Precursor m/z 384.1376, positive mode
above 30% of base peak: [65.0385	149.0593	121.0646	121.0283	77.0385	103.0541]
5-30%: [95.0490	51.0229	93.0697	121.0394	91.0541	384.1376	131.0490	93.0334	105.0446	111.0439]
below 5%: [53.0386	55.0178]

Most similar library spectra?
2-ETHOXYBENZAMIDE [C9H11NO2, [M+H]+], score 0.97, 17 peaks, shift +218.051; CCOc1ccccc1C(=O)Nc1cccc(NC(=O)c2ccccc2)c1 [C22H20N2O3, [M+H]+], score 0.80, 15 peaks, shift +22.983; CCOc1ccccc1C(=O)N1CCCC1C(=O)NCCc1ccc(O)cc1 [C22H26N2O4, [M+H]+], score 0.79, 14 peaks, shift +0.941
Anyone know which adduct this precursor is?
[M+H]+
Which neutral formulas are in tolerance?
C20H21N3O3S (-0.1 ppm), C12H25N5O5S2 (+1.6 ppm), C14H27Cl2N5OS (-2.6 ppm); 60 CHNOPSFCl formulas within 5 ppm
Composition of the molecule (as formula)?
C20H21N3O3S
Top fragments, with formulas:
149.0593 C9H9O2+; 121.0646 C8H9O+; 65.0385 C5H5+
2D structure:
CCOc1ccccc1C(=O)N1CCC(c2nnc(-c3ccsc3)o2)CC1
Which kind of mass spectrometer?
Orbitrap ID-X, MSn scans merged into one pseudo-MS2
Collision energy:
NCE 20/30/40/60 merged
